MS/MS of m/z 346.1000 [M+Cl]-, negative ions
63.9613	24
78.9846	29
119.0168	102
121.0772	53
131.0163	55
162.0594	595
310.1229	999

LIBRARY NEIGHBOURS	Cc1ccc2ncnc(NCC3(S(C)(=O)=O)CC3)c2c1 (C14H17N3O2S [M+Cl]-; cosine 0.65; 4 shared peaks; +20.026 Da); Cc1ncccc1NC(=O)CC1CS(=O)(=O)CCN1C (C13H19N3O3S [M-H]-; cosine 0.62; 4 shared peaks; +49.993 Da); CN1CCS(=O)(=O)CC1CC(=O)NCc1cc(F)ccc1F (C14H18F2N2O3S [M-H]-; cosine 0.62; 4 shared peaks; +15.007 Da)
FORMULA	C14H21N3O3S
FRAGMENTS	310.1229 C14H20N3O3S-, 162.0594 C6H12NO2S-, 131.0163 C5H7O2S-, 121.0772 C7H9N2-, 119.0168 C4H7O2S-
GROUPS	amide; sulfone; tertiary amine; pyridine
SMILES	Cc1ccc(NC(=O)CC2CS(=O)(=O)CCN2C)c(C)n1
NAME	N-(2,6-dimethylpyridin-3-yl)-2-(4-methyl-1,1-dioxo-1lambda6-thiomorpholin-3-yl)acetamide
INSTRUMENT	Bruker timsTOF Pro 2
COLLISION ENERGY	stepped 20/40/60 eV
CCS	183.8
